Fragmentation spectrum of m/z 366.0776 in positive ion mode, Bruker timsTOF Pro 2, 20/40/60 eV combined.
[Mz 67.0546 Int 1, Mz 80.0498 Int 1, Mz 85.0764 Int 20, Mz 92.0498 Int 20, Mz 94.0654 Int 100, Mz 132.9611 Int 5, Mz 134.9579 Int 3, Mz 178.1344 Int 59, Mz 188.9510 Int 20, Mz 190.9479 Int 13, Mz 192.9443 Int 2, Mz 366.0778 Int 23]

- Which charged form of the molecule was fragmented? [M+H]+
- Assigned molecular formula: C17H17Cl2N3O2
- Which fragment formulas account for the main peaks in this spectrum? 188.9510 C7H3Cl2O2+, 178.1344 C10H16N3+, 94.0654 C6H8N+, 92.0498 C6H6N+, 85.0764 C4H9N2+
- Rings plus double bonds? 10
- Resolved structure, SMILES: O=C(c1c(O)cc(Cl)cc1Cl)N1CCN(Cc2cccnc2)CC1
